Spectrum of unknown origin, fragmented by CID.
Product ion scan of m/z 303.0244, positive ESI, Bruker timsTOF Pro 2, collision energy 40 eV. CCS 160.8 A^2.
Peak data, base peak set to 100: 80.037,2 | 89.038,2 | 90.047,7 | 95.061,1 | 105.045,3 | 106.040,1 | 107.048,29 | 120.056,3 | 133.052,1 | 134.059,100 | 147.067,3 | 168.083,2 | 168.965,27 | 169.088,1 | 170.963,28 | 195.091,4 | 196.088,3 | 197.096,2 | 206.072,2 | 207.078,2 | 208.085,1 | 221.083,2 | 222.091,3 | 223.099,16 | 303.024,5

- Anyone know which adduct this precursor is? [M+H]+
- State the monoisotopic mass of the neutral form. 302.0167
- Can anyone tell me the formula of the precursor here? C13H12BrN4+
- MS2 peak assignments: 223.099 C13H11N4+, 168.965 C7H6Br+, 134.059 C6H6N4+
- Fragment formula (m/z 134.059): C6H6N4+
- Name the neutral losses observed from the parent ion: BrH (hydrogen bromide) to 223.099
- MolecularFormula: C13H11BrN4
- Unsaturation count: 10
- Which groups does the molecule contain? aniline nitrogen; benzene ring; pyridine; pyrazole; aryl bromide
- Give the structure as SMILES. Brc1ccccc1CNc1cnc2[nH]ncc2c1
- Common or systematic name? N-[(2-bromophenyl)methyl]-1H-pyrazolo[3,4-b]pyridin-5-amine
